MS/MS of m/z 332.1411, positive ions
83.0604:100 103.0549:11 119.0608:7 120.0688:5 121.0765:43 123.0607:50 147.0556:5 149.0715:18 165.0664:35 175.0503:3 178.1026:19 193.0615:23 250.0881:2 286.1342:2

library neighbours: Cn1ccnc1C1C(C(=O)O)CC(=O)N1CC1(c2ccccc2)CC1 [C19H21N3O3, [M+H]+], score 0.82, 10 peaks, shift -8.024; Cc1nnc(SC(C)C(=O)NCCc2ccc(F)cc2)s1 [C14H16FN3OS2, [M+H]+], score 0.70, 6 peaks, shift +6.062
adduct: [M+H]+
neutral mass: 331.1332
candidate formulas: C17H18FN3O3 (+1.8 ppm), C10H26N3O5PS (+2.2 ppm), C17H21ClF3N (+7.1 ppm), C11H23ClFN3O5 (+8.4 ppm), C13H14FN9O (+9.9 ppm); 55 CHNOPSFCl formulas within 10 ppm
formula: C17H18FN3O3
precursor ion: C17H19FN3O3+
fragments: 193.0615 C9H9N2O3+, 178.1026 C11H13FN+, 149.0715 C8H9N2O+, 147.0556 C8H7N2O+, 123.0607 C8H8F+, 121.0765 C7H9N2+, 119.0608 C7H7N2+, 83.0604 C4H7N2+
smiles: Cn1ccnc1C1C(C(=O)O)CC(=O)N1CCc1ccccc1F
instrument: Bruker timsTOF Pro 2
collision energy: 40 eV
ccs: 169.2
